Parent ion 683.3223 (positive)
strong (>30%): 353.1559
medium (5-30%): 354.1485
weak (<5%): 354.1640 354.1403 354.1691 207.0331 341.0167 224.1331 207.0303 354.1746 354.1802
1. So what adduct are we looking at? [2M+Na]+
2. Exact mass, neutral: 330.1667
3. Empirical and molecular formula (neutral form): C15H21F3N4O
4. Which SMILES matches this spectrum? O=C(NCCc1nnc2n1CCC2)C1CCCCC1C(F)(F)F
5. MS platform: Bruker timsTOF Pro 2
6. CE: 40 eV
7. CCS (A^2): 244.0
